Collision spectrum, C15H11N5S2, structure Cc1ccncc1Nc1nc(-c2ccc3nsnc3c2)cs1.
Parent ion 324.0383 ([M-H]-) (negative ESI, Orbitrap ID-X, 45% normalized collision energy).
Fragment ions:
57.9751 47
132.0560 999
148.0091 25
192.9890 69
230.9795 59
231.9873 422
290.0497 87
324.0375 219
